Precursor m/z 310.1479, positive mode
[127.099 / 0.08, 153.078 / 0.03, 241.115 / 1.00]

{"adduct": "[M+H]+", "neutral_mass": "309.1401", "candidate_formulas": "C9H23N7OS2 (+0.2 ppm), C14H17F2N5O (+1.6 ppm), C13H19N5O4 (-10.0 ppm); 25 CHNOPSFCl formulas within 10 ppm", "formula": "C14H17F2N5O", "fragments": "241.115 C12H15F2N2O+, 127.099 C5H11N4+", "name": "1-[2-(2,5-difluorophenyl)ethyl]-3-[1-(1H-1,2,4-triazol-1-yl)propan-2-yl]urea", "smiles": "CC(Cn1cncn1)NC(=O)NCCc1cc(F)ccc1F", "instrument": "Bruker timsTOF Pro 2", "collision_energy": "20 eV", "ccs": "163.0"}
